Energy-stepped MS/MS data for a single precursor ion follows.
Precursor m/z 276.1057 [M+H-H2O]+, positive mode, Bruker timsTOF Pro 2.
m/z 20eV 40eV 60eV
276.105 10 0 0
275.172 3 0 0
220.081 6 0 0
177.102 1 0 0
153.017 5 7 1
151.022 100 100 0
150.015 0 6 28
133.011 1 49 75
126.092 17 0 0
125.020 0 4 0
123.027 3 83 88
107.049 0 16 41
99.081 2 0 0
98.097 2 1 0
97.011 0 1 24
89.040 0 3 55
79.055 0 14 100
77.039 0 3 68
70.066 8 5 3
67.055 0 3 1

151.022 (C8H7OS+) dominates at low energy and 79.055 (C6H7+) at high energy.
FRAGMENTS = 151.022 C8H7OS+; 150.015 C8H6OS+; 133.011 C8H5S+; 126.092 C7H12NO+; 123.027 C7H7S+; 107.049 C7H7O+; 97.011 C5H5S+; 79.055 C6H7+
FORMULA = C15H19NO3S
SMILES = CC(CN(C(=O)C1CC1c1ccsc1)C1CC1)C(=O)O
NAME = rac-3-{N-cyclopropyl-1-[(1R,2R)-2-(thiophen-3-yl)cyclopropyl]formamido}-2-methylpropanoic acid
